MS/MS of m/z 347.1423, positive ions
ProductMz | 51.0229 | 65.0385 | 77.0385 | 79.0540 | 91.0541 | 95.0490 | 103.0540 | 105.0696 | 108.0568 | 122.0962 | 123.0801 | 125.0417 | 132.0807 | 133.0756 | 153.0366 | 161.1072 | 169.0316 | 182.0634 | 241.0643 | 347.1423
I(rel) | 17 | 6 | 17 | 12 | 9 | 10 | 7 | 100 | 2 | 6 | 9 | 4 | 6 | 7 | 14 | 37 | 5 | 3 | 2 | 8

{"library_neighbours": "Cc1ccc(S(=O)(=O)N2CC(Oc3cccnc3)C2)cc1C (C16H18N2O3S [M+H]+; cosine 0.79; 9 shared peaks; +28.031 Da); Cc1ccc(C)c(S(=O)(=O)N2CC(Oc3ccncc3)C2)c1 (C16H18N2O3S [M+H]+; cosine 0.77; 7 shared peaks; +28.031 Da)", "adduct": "[M+H]+", "candidate_formulas": "C18H22N2O3S (-0.3 ppm), C12H21F3N2O6 (-0.4 ppm), C13H25F3N2OS2 (-2.9 ppm); 40 CHNOPSFCl formulas within 5 ppm", "formula": "C18H22N2O3S", "fragments": "161.1072 C10H13N2+, 153.0366 C8H9OS+, 132.0807 C9H10N+, 105.0696 C8H9+, 103.0540 C8H7+, 91.0541 C7H7+, 79.0540 C6H7+, 77.0385 C6H5+", "smiles": "N(CC(=O)NCCc1ccccc1)S(=O)(=O)c1cc(C)ccc1C", "instrument": "Orbitrap ID-X, MSn scans merged into one pseudo-MS2", "collision_energy": "NCE 20/30/40/60 merged"}
